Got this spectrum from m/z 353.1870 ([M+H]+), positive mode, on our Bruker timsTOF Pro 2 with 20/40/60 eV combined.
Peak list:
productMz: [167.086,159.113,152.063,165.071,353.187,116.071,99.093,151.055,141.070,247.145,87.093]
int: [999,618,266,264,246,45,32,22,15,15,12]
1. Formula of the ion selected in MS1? C21H25N2O3+
2. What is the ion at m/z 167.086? C13H11+
3. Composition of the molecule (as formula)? C21H24N2O3
4. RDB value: 11
5. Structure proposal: COCC(=O)N1CCN(C(=O)C(c2ccccc2)c2ccccc2)CC1
6. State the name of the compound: 1-[4-(2,2-diphenylacetyl)piperazin-1-yl]-2-methoxyethan-1-one
